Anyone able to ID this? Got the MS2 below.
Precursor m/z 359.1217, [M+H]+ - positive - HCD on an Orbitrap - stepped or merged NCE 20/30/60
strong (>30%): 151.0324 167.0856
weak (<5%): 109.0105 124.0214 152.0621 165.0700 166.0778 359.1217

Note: [M+H]+ assumed; M = 359.1217 - 1.0073 = 358.1144 Da.
Elemental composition C22H18N2OS (+1.2 ppm, RDBE 15), picked from 52 formulas within 5 ppm.
Here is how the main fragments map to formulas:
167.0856 C13H11+, loss of C9H8N2OS
165.0700 C13H9+, loss of C9H10N2OS
151.0324 C7H7N2S+, loss of C15H12O
Fragment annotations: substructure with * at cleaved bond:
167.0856 *C(c1ccccc1)c1ccccc1
165.0700 *C(c1ccccc1)c1ccccc1
151.0324 *Nc1nc2ccccc2s1
Spectrum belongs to IGS-1.76 (C22H18N2OS); structure given as c1(C(CC(=O)Nc2nc3ccccc3s2)c2ccccc2)ccccc1.
